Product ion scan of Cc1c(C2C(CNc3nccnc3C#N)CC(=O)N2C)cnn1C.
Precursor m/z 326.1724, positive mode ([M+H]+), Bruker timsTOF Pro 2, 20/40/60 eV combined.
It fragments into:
dominant (>30%): 133.0656, 135.0924 [C8H11N2+], 175.0866 [C10H11N2O+], 194.1299 [C10H16N3O+], 206.1290 [C11H16N3O+]
intermediate (5-30%): 110.0609 [C6H8NO+], 147.0924 [C9H11N2+], 149.1075 [C9H13N2+]
